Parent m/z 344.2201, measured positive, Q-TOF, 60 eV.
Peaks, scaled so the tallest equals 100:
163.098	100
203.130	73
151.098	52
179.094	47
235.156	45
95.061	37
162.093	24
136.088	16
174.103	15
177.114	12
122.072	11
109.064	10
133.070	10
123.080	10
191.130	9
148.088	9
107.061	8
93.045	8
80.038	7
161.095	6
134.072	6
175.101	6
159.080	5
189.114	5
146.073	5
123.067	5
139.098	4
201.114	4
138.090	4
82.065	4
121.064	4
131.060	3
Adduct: [M+H]+
Formula: C17H25N7O
Fragments: 235.156 C12H19N4O+; 203.130 C11H15N4+; 179.094 C8H11N4O+; 174.103 C10H12N3+; 163.098 C8H11N4+; 151.098 C7H11N4+; 136.088 C7H10N3+; 95.061 C5H7N2+
Smiles: COC1CC(CNc2nccc(C)n2)N(c2cc(N(C)C)ncn2)C1
